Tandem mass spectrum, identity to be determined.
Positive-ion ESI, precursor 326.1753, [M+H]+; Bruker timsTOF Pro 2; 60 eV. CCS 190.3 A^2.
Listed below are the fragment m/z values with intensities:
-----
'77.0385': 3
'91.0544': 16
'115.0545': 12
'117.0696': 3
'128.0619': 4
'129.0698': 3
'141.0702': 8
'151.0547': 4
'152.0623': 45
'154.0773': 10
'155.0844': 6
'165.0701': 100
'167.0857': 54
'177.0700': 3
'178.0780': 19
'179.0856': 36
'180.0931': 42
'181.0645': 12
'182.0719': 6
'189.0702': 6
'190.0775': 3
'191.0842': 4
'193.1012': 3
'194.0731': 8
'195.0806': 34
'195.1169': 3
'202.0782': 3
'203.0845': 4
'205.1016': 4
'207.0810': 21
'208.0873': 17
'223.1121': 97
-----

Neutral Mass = 325.1678
Precursor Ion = C20H24NO3+
Fragments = 223.1121 C16H15O+, 207.0810 C15H11O+, 195.0806 C14H11O+, 180.0931 C14H12+, 179.0856 C14H11+, 167.0857 C13H11+, 165.0701 C13H9+, 152.0623 C12H8+
Formula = C20H23NO3
Rdbe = 10
Smiles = CC1Cc2cc(-c3ccc(CNC(=O)C(C)(C)O)cc3)ccc2O1
